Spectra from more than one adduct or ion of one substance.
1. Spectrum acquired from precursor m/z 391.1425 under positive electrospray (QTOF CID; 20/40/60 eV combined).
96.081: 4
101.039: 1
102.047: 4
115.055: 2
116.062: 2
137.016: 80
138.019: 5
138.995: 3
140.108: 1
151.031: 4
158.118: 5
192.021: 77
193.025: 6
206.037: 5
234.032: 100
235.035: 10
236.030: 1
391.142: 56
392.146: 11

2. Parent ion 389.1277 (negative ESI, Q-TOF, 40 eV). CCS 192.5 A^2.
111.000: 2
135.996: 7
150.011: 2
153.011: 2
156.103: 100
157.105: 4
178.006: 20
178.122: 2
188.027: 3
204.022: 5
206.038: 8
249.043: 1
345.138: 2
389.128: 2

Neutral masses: 390.1352 from 391.1425 as [M+H]+; 390.1350 from 389.1277 as [M-H]-.
- Formula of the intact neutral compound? C20H23ClN2O4
- Main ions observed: from the [M+H]+ precursor, 234.032 C12H9ClNO2+, 206.037 C11H9ClNO+, 192.021 C10H7ClNO+, 158.118 C8H16NO2+, 96.081 C6H10N+
- Connectivity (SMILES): C(CC(=O)O)C1CCCN(C(=O)CCc2ncc(-c3ccc(Cl)cc3)o2)C1
